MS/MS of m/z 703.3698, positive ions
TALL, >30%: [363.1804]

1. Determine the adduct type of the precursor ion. [2M+Na]+
2. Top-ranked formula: C19H24N4O2
3. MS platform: Bruker timsTOF Pro 2
4. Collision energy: stepped 20/40/60 eV
5. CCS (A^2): 276.0
